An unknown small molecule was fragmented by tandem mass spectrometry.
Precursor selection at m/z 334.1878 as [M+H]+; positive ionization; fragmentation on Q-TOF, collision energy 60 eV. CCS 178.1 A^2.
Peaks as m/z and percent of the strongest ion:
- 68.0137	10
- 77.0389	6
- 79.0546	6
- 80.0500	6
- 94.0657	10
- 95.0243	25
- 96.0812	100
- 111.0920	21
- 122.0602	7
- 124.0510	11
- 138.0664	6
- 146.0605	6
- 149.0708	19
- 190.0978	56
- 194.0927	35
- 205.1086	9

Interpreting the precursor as [M+H]+ gives M = 334.1878 - 1.0073, i.e. 333.1805 Da.
For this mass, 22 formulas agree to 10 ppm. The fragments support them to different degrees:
C16H23N5O3 +1.3 ppm, 100%
C10H24N9O2P +4.4 ppm, 79%
C14H20FN9 -6.1 ppm, 89%
C14H22F3N5O +8.6 ppm, 79%
Alternative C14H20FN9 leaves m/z 194.0927 unexplained; C16H23N5O3 annotates it as C9H12N3O2+.
The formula C16H23N5O3 best accounts for the observed fragments, at +1.3 ppm and RDBE 8.
Annotated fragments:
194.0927 C9H12N3O2+, loss of C7H12N2O
190.0978 C10H12N3O+, loss of C6H12N2O2
111.0920 C6H11N2+, loss of C10H13N3O3
96.0812 C6H10N+, loss of C10H14N4O3
95.0243 C4H3N2O+, loss of C12H21N3O2
Final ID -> Cc1noc(CC2(O)CCCN(c3cc(OC(C)C)ncn3)C2)n1 | C16H23N5O3
